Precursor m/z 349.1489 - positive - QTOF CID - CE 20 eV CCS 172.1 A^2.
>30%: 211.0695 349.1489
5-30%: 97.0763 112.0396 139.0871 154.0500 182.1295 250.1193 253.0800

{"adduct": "[M+H]+", "candidate_formulas": "C14H19F3N4O3 (+2.0 ppm), C16H25FO5S (+2.7 ppm), C19H22ClFN2O (+3.3 ppm), C10H26FN4O4PS (+5.7 ppm), C17H16N8O (-8.9 ppm); 72 CHNOPSFCl formulas within 10 ppm", "formula": "C14H19F3N4O3", "precursor_ion": "C14H20F3N4O3+", "fragments": "253.0800 C9H12F3N2O3+, 250.1193 C12H16N3O3+, 211.0695 C7H10F3N2O2+, 154.0500 C7H8NO3+, 139.0871 C7H11N2O+, 112.0396 C5H6NO2+, 97.0763 C5H9N2+", "rdbe": "6", "smiles": "Cc1n[nH]c(C)c1C1COCCN1C(=O)CC(=O)NCC(F)(F)F"}
